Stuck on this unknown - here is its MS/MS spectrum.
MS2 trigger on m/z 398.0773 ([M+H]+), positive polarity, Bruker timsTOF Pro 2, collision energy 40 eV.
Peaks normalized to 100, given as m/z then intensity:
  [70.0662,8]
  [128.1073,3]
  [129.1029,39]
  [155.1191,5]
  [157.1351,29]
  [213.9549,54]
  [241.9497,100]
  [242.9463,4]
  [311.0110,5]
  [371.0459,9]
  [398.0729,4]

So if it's [M+H]+, the molecule itself is 398.0773 - 1.0073 = 397.0700 Da.
Elemental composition C17H20ClN3O2S2 (+3.7 ppm, RDBE 9), picked from 201 formulas within 10 ppm.
Interpreting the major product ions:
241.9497 C9H5ClNOS2+, loss of C8H16N2O
213.9549 C8H5ClNS2+, loss of C9H16N2O2
157.1351 C8H17N2O+, loss of C9H4ClNOS2
129.1029 C6H13N2O+, loss of C11H8ClNOS2
70.0662 C4H8N+, loss of C13H13ClN2O2S2; pyrrolinium (proline/pyrrolidine immonium)
Solution: 2-[2-(5-chlorothiophen-2-yl)-1,3-thiazol-4-yl]-1-{3-hydroxy-[1,3'-bipyrrolidin]-1'-yl}ethan-1-one (C17H20ClN3O2S2), SMILES O=C(Cc1csc(-c2ccc(Cl)s2)n1)N1CCC(N2CCC(O)C2)C1.
